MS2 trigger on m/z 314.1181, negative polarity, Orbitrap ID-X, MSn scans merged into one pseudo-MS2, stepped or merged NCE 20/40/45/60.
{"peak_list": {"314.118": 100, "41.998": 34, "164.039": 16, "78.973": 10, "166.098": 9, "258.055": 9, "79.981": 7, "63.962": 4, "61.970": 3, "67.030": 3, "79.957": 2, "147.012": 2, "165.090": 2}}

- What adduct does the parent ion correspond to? [M-H]-
- Which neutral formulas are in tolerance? C13H21N3O4S (+0.3 ppm), C16H20F3NS (-4.7 ppm), C15H23Cl2N3 (-4.8 ppm); 22 CHNOPSFCl formulas within 5 ppm
- Based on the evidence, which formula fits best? C13H21N3O4S
- Precursor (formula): C13H20N3O4S-
- Give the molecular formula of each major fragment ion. 258.055 C9H12N3O4S-, 166.098 C8H12N3O-, 164.039 C5H10NO3S-, 79.981 H2NO2S-, 78.973 HNO2S-, 63.962 O2S-, 61.970 NOS-, 41.998 CNO-
- Substructures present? amide; sulfonamide; pyrazole
- Connectivity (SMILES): CC(C)(C)n1cc(C(=O)NS(=O)(=O)C2CCCOC2)cn1
